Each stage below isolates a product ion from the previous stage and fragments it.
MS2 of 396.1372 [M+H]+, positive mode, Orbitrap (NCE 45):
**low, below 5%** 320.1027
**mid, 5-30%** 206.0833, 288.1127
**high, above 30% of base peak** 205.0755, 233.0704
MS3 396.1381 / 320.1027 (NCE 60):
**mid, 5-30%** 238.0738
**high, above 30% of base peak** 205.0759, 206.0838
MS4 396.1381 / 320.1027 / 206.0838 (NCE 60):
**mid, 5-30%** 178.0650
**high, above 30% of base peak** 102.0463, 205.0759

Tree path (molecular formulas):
C21H22N3O3S+, minus C3H8S gives C18H14N3O3+, minus C4H4NO3 gives C14H10N2+
Formula	C21H21N3O3S
Class	Carboxylic acids and derivatives / Amino acids, peptides, and analogues
Smiles	COC(=O)C(CCSC)NC(=O)c1cc(-c2ccccn2)nc2ccccc12
